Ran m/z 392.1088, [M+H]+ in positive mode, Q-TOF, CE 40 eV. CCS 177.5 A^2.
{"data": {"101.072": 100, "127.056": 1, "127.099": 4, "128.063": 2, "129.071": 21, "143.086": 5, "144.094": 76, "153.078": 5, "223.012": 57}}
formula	C17H22BrN5O
name	1-{2-bromo-6,7,8,9-tetrahydro-5H-benzo[7]annulen-5-yl}-3-[1-(1H-1,2,4-triazol-1-yl)propan-2-yl]urea
smiles	CC(Cn1cncn1)NC(=O)NC1CCCCc2cc(Br)ccc21
